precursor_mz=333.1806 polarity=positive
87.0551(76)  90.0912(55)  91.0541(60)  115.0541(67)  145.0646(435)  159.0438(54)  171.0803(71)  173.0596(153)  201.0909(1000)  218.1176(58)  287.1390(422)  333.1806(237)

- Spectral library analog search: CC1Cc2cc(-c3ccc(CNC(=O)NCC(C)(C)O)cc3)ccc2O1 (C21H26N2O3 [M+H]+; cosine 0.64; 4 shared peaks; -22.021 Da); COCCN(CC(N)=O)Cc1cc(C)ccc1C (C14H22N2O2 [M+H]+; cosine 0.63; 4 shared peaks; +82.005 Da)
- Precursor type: [M+H]+
- What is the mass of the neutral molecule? 332.1736
- Chemical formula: C18H24N2O4
- Give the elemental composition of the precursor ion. C18H25N2O4+
- Major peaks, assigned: 287.1390 C16H19N2O3+, 201.0909 C13H13O2+, 173.0596 C11H9O2+, 145.0646 C10H9O+, 87.0551 C3H7N2O+
- Mass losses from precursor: C2H6O (ethanol) to 287.1390
- What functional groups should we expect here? urea, benzene ring
- Which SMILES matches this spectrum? O=C1NC2c3cc(C)ccc3OC3(CCCOC23)N1CCOCC
- Which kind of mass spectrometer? Orbitrap ID-X, MSn scans merged into one pseudo-MS2
- Which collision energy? merged NCE 20/30/40/60
